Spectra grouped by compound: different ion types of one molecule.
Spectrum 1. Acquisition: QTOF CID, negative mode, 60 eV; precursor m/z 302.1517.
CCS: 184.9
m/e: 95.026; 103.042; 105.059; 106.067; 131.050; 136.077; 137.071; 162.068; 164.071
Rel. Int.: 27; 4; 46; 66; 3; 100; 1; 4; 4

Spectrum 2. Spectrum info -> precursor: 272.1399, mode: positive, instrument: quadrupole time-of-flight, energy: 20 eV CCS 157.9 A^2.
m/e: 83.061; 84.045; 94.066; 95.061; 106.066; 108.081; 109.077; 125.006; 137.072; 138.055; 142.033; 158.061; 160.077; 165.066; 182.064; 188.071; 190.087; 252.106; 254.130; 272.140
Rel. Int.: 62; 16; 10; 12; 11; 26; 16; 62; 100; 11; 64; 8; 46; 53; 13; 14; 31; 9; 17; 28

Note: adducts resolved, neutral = 303.1590 from 302.1517 as [M-H]-, 303.1588 from 272.1399 as [M+H-CH3OH]+.
{"formula": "C16H21N3O3", "fragments": "from the [M+H-CH3OH]+ precursor, 190.087 C11H12NO2+; 165.066 C8H9N2O2+; 160.077 C10H10NO+; 137.072 C7H9N2O+; 83.061 C4H7N2+", "smiles": "C(C)Cc1noc(CCC(=O)Nc2cccc(COC)c2)n1"}
